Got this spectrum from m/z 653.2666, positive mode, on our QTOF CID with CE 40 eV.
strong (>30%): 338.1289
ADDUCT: [2M+Na]+
FORMULA: C17H18FN3O2
PRECURSOR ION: C34H36F2N6NaO4+
RDBE: 10
